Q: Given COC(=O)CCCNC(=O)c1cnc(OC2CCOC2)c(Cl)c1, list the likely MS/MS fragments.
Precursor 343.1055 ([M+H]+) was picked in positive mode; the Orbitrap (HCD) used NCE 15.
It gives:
71.049 20
100.076 10
155.985 29
226.027 100
241.038 8
273.064 69
311.080 5
343.106 41
